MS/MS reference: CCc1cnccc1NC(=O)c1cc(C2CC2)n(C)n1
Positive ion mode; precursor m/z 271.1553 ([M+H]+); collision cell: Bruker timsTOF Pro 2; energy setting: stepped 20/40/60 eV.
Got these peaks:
(271.156,100) (149.071,97) (148.087,3) (134.048,3) (124.076,47) (123.092,4) (109.053,10) (95.061,2) (80.050,8)
Ion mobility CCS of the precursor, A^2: 168.3
